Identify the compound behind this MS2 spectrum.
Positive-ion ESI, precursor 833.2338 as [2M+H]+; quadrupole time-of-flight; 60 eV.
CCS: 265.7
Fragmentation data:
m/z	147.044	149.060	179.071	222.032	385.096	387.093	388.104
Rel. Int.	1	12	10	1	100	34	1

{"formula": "C21H21ClN2O5", "groups": "ester, amide, lactam, methoxy, benzene ring, aryl chloride", "smiles": "COC(=O)c1cc(CNC(=O)c2ccc(Cl)c(N3CCCC3=O)c2)ccc1OC"}
